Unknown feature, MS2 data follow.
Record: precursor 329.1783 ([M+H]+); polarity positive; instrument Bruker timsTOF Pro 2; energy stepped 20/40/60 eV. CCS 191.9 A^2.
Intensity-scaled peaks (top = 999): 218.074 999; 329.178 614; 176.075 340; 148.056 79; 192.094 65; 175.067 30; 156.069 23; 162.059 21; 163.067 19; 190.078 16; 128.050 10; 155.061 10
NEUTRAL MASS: 328.1699
FRAGMENTS: 218.074 C11H9FN3O+, 192.094 C10H11FN3+, 176.075 C10H9FN2+, 175.067 C10H8FN2+
FORMULA: C18H21FN4O
SMILES: O=C(NCc1ccc(-n2ccnc2)c(F)c1)NC(C1CC1)C1CC1
